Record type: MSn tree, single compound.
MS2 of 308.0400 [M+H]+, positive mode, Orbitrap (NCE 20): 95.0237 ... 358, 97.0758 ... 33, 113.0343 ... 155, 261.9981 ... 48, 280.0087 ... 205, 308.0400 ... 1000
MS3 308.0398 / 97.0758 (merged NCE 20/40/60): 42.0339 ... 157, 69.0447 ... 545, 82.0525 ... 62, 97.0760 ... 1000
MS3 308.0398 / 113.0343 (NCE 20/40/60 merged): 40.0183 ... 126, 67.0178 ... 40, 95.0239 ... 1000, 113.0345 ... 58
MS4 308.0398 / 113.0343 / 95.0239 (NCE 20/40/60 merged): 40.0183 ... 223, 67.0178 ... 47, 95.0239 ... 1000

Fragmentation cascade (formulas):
C13H15BrN3O+, minus C8H6BrNO gives C5H9N2+
Chemical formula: C13H14BrN3O
Q: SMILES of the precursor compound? CCn1nccc1C(=O)Nc1ccc(Br)c(C)c1
